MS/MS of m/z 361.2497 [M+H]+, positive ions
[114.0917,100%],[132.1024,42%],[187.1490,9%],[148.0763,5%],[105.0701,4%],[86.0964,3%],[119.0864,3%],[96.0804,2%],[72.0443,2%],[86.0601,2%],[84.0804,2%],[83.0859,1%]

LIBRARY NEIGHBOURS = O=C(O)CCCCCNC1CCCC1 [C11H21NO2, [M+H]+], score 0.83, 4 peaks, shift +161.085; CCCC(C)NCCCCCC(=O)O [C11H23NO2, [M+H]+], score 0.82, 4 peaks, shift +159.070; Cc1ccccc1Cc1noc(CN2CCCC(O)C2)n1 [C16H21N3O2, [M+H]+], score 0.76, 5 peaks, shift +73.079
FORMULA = C21H32N2O3
PRECURSOR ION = C21H33N2O3+
FRAGMENTS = 187.1490 C14H19+; 148.0763 C9H10NO+; 132.1024 C6H14NO2+; 114.0917 C6H12NO+; 105.0701 C8H9+
SMILES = C1(C(C)O)CN(C(=O)NCCc2ccc(C3CCCCC3)cc2)CCO1
INSTRUMENT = Bruker timsTOF Pro 2
COLLISION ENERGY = 40 eV
CCS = 186.4
